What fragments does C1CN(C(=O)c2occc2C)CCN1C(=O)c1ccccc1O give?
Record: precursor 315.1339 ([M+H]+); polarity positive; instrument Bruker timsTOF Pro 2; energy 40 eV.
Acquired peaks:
strong (>30%): 109.0286 121.0287
medium (5-30%): 93.0337 152.0710 195.1131
weak (<5%): 178.0867
